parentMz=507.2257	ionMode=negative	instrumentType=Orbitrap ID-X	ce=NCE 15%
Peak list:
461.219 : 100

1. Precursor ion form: [M+HCOO]-
2. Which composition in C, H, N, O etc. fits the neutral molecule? C26H30N4O4
3. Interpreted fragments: 461.219 C26H29N4O4-
4. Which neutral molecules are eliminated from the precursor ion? CH2O2 (formic acid from the adduct) to 461.219
5. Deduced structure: Cc1cc(C)cc(C(=O)N2CCCC(C(=O)NCc3cccc(C4(C)NC(=O)NC4=O)c3)C2)c1
